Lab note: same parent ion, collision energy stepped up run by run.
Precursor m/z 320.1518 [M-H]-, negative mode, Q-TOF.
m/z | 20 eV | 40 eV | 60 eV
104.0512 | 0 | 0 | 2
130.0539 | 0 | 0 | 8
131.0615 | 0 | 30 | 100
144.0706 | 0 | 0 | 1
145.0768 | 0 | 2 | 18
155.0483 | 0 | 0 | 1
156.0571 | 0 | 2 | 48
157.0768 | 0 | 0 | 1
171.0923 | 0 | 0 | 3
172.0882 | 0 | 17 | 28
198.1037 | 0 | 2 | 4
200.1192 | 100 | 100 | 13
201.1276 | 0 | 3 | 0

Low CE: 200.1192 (C12H14N3-) most intense. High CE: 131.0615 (C8H7N2-) most intense.
Identify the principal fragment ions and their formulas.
200.1192 C12H14N3-; 172.0882 C10H10N3-; 156.0571 C9H6N3-; 145.0768 C9H9N2-; 131.0615 C8H7N2-
Which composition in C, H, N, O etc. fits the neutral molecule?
C18H19N5O
Best-matching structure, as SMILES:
O=C(Nc1ccncc1)N1CCCC1c1nc2cc(C)ccc2[nH]1
